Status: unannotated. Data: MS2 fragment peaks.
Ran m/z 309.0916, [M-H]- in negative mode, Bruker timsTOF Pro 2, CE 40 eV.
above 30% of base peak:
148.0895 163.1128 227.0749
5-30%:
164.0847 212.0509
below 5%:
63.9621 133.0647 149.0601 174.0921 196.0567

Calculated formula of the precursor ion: C14H17N2O4S-
Ion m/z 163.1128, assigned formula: C11H15O-
What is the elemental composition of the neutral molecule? C14H18N2O4S
Functional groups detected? methoxy; sulfonamide; benzene ring
Please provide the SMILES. N(c1ccon1)S(=O)(=O)c1cc(C(C)C)c(OC)cc1C
Name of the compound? 4-methoxy-2-methyl-N-(1,2-oxazol-3-yl)-5-(propan-2-yl)benzene-1-sulfonamide
